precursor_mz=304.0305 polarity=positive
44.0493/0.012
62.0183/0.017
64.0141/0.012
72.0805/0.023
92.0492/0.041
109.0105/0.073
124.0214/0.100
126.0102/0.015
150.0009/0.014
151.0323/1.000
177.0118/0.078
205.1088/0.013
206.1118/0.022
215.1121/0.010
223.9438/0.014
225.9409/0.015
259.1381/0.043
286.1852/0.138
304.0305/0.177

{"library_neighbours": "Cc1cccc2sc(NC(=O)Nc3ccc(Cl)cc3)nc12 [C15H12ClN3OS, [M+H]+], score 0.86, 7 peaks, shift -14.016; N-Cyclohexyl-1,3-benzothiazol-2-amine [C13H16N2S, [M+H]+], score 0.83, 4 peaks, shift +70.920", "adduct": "[M+H]+", "candidate_formulas": "C14H10ClN3OS (-0.3 ppm), C10F3N9 (+1.1 ppm), C11H5N5O6 (-2.5 ppm); 28 CHNOPSFCl formulas within 5 ppm", "formula": "C14H10ClN3OS", "fragments": "177.0118 C8H5N2OS+, 151.0323 C7H7N2S+, 92.0492 C6H6N+", "smiles": "O=C(Nc1nc2ccccc2s1)Nc1ccccc1Cl", "instrument": "Orbitrap ID-X", "collision_energy": "merged NCE 20/30/60"}
